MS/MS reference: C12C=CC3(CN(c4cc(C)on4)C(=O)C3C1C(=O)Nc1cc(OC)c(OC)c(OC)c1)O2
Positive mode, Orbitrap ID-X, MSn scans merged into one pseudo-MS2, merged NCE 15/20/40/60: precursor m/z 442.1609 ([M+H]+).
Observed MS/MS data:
42.034 9
43.018 4
53.039 24
81.033 78
111.055 100
179.082 55
196.097 5
222.076 8
259.071 29
261.063 3
264.087 13
276.087 8
